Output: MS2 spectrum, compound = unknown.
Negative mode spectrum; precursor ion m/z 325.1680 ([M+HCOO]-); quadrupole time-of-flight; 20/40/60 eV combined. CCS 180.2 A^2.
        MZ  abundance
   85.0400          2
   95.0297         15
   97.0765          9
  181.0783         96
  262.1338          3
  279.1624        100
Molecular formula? C14H21FN4O. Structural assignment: CC(C)CNC(N)=NCCNC(=O)c1ccc(F)cc1.
